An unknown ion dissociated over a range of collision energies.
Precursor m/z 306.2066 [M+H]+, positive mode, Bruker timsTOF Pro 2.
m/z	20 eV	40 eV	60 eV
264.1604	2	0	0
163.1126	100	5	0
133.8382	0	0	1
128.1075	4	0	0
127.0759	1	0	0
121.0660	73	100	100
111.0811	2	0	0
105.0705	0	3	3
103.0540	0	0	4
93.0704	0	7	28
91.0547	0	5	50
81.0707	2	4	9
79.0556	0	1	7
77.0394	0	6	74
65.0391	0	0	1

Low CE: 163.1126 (C11H15O+) most intense. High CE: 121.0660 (C8H9O+) most intense.
- Molecular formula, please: C18H27NO3
- Proposed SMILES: Cc1ccc(CNC(=O)C2CCC(O)CC2)c(OC(C)C)c1
